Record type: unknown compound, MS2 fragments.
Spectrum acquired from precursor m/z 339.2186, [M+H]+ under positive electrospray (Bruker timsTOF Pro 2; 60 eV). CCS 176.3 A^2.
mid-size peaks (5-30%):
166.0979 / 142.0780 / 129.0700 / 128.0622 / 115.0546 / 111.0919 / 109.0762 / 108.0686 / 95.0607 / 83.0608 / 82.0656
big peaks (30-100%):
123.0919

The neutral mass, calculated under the [M+H]+ assumption, is 339.2186 - 1.0073 = 338.2113 Da.
25 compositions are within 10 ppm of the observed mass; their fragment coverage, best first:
C17H27FN4O2 -1.4 ppm, 100%
C20H26N4O +2.0 ppm, 100%
C17H30N4OS -8.0 ppm, 100%
C13H23FN10 +6.5 ppm, 92%
Rather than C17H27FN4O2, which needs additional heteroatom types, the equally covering C20H26N4O is selected (+2.0 ppm, RDBE 10).
Peak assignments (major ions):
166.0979 C8H12N3O+, loss of C12H15N
129.0700 C10H9+, loss of C10H18N4O
128.0622 C10H8+, loss of C10H19N4O
123.0919 C7H11N2+, loss of C13H16N2O
115.0546 C9H7+, loss of C11H20N4O
111.0919 C6H11N2+, loss of C14H16N2O
109.0762 C6H9N2+, loss of C14H18N2O
95.0607 C5H7N2+, loss of C15H20N2O
83.0608 C4H7N2+, loss of C16H20N2O
Cleaved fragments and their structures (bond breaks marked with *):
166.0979 *C(=O)NCc1cn(C)nc1CC
129.0700 *CC1(*)CCc2ccccc21
128.0622 *CC1(*)CCc2ccccc21
123.0919 *Cc1cn(C)nc1CC
With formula C20H26N4O, the structure that explains the spectrum is CCc1nn(C)cc1CNC(=O)NCC1CC12CCc1ccccc12.
